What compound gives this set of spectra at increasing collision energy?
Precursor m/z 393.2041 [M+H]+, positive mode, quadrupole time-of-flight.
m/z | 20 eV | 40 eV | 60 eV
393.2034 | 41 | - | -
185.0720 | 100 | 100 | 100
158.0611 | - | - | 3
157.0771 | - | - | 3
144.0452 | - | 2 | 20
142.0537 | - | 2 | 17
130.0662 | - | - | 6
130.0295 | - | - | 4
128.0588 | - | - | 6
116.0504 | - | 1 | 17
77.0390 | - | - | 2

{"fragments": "185.0720 C11H9N2O+; 142.0537 C9H6N2+", "formula": "C21H24N6O2", "smiles": "CCOc1ccnc(N2CCN(C(=O)c3cn(C)nc3-c3ccccc3)CC2)n1"}
